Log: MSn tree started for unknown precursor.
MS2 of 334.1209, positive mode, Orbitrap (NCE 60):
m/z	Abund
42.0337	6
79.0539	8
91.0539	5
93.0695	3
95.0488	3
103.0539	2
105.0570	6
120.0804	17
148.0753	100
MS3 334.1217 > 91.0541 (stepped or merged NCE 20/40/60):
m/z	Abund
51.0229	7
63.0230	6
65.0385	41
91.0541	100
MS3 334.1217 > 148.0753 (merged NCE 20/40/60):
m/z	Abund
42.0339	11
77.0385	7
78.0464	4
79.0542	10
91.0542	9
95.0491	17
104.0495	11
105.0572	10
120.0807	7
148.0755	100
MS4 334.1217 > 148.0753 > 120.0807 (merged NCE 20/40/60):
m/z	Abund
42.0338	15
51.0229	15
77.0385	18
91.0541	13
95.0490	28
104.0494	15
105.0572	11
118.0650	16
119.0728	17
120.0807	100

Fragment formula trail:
C16H20N3O3S+ -(C9H13N3O3S)-> C7H7+
C16H20N3O3S+ -(C7H10N2O2S)-> C9H10NO+ -(CO)-> C8H10N+
1. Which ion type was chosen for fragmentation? [M+H]+
2. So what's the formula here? C16H19N3O3S
3. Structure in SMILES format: CCOC(=O)c1sc(NC(=O)c2ccc(N(C)C)cc2)nc1C
